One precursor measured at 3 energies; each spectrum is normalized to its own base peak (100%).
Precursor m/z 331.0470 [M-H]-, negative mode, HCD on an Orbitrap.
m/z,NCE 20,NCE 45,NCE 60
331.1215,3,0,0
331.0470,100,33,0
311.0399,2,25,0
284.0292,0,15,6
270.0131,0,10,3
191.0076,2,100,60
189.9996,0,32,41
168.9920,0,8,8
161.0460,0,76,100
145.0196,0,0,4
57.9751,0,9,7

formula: C15H10F2N4OS
smiles: c1(F)cc(F)ccc1-c1csc(NC(=O)c2cncc(C)n2)n1
name: N-[4-(2,4-Difluorophenyl)-1,3-thiazol-2-yl]-6-methylpyrazine-2-carboxamide
